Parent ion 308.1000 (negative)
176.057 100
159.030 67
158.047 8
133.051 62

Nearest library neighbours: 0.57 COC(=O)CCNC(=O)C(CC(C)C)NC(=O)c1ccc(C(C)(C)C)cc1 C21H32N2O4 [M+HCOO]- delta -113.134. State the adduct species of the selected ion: [M-H]-. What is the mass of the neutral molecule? 309.1073. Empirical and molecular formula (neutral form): C12H15N5O5. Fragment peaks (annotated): 133.051 C5H9O4-. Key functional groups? amide; alcohol; pyrimidine. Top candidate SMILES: NC(=O)c1cn(C2OC(CO)C(O)C2O)c2ncnc(N)c12. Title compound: sangivamycin. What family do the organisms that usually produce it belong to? Streptomycetaceae. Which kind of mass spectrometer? Orbitrap ID-X. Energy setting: 60% (normalized).
